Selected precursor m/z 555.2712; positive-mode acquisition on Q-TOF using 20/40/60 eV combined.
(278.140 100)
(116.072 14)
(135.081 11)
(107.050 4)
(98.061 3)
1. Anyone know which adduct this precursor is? [2M+H]+
2. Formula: C15H19NO4
3. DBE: 7
4. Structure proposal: CCOc1ccc(CC(=O)N2CCC(C(=O)O)C2)cc1
